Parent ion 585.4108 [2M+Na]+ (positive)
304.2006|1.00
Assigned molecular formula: C15H27N3O2. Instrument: Bruker timsTOF Pro 2. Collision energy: 40 eV. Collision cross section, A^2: 243.9.
